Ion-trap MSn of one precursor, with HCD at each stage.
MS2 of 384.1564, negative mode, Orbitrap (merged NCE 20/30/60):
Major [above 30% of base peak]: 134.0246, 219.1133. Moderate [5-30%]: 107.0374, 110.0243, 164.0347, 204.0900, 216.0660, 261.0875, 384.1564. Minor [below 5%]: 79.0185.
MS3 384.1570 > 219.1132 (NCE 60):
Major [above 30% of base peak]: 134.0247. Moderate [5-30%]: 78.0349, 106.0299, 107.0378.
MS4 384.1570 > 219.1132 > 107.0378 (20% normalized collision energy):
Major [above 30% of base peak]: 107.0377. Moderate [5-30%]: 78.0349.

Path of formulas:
C20H22N3O5- -(C8H7NO3)-> C12H15N2O2- -(C6H10NO)-> C6H5NO-
ADDUCT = [M-H]-
FORMULA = C20H23N3O5
SMILES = COc1ccc(NC(=O)C2CCCN2C(=O)C(C)NC(=O)c2ccco2)cc1
